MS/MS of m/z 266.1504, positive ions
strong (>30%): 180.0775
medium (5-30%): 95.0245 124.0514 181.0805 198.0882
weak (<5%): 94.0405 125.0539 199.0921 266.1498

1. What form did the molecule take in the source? [M+H]+
2. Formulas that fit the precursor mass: C13H19N3O3 (+1.8 ppm), C10H20FN3O4 (-2.5 ppm), C11H16FN7 (-7.5 ppm), C13H19F4N (-8.4 ppm), C13H22ClF2N (+8.4 ppm); 10 CHNOPSFCl formulas within 10 ppm
3. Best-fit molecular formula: C13H19N3O3
4. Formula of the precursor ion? C13H20N3O3+
5. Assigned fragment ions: 198.0882 C8H12N3O3+; 180.0775 C8H10N3O2+; 124.0514 C5H6N3O+
6. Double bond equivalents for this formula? 6
7. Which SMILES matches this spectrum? CC(CNC(=O)c1ccnn1C1CCCC1)C(=O)O
8. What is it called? 3-[(1-cyclopentyl-1H-pyrazol-5-yl)formamido]-2-methylpropanoic acid
9. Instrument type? Bruker timsTOF Pro 2
10. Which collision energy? 20 eV
11. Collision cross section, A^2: 164.0
